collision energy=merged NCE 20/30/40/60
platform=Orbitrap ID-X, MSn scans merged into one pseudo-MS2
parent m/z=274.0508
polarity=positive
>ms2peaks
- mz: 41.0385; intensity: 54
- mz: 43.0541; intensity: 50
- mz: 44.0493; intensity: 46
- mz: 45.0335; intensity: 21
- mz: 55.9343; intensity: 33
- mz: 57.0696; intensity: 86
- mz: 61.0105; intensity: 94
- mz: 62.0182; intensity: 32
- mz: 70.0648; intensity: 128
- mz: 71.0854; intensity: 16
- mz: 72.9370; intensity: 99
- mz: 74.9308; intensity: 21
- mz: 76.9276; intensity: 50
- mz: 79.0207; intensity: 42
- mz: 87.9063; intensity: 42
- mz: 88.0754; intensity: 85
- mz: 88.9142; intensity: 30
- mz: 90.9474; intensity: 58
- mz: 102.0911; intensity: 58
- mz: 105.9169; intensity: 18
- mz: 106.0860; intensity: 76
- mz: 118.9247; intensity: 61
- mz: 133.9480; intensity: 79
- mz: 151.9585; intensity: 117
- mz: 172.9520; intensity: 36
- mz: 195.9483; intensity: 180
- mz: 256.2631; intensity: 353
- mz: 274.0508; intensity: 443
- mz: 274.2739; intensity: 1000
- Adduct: [M+Na]+
- What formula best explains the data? C12H13NO3S
- Molecular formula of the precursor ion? C12H13NNaO3S+
- Main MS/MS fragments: 57.0696 C4H9+; 43.0541 C3H7+; 41.0385 C3H5+
- Which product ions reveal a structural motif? 57.0696 = butyl cation
- How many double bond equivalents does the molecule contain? 7
- In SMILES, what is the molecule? c12ccccc1sn(C(C(=O)O)C(C)C)c2=O
